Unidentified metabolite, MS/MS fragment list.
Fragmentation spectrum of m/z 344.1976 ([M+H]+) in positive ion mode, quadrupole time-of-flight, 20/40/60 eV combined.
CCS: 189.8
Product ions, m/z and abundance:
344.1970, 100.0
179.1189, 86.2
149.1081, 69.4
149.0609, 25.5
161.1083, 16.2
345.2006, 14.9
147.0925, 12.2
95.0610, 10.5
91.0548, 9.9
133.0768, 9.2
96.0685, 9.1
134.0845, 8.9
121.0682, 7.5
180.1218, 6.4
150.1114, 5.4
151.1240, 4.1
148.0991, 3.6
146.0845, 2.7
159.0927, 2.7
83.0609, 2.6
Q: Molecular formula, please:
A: C19H25N3O3
Q: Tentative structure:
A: C1COCCC1C(NC(=O)c1ccc(C)c(OC)c1)c1nccn1C
